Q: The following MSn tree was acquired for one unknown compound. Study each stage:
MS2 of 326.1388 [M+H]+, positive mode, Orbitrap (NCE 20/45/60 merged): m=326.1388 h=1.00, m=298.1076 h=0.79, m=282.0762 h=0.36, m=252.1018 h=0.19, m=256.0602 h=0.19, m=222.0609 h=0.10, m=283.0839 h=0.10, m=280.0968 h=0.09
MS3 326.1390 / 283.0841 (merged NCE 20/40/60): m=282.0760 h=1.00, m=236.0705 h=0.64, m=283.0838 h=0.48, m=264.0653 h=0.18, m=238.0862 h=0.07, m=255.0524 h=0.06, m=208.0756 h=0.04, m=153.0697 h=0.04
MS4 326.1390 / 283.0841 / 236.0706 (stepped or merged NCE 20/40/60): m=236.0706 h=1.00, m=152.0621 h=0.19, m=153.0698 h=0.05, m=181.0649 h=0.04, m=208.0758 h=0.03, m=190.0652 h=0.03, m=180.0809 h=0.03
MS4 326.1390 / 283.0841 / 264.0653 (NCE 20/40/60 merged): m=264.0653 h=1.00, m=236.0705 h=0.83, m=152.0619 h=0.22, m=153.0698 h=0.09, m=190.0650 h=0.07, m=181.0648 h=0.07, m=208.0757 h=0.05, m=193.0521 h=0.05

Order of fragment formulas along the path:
C19H20NO4+, minus C3H7 gives C16H13NO4+, minus CH3O2 gives C15H10NO2+
C19H20NO4+, minus C3H7 gives C16H13NO4+, minus H3O gives C16H10NO3+
FORMULA	C19H19NO4
SMILES	CCOC(=O)c1cc2c(=O)c3cc(C(C)C)ccc3oc2nc1C
NAME	ethyl 7-isopropyl-2-methyl-5-oxo-5H-chromeno[2,3-b]pyridine-3-carboxylate
